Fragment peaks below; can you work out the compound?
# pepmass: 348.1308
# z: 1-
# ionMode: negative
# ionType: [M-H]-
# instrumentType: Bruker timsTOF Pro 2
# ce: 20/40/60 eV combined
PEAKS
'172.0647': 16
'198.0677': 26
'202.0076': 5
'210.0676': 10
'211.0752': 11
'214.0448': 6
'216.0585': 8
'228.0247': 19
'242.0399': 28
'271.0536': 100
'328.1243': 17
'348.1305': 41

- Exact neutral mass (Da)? 349.1373
- Interpreted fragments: 328.1243 C16H18N5OS-; 271.0536 C12H9N5OS-
- Assign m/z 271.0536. C12H9N5OS-
- Formula: C16H20FN5OS
- Unsaturation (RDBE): 9
- Best-matching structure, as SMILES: c1cc(F)c(NC(=O)CSC(C)(C)C)cc1-n1nnnc1C1CC1
